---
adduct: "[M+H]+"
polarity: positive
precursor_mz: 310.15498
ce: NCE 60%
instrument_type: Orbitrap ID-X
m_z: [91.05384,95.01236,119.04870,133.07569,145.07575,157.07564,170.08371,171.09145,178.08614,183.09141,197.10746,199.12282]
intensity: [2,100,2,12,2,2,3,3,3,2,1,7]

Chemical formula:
C18H19N3O2
Elucidated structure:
Cn1c(C2CCCCN2C(=O)c2ccco2)nc2ccccc21
What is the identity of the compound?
furan-2-yl[2-(1-methyl-1H-benzimidazol-2-yl)piperidin-1-yl]methanone
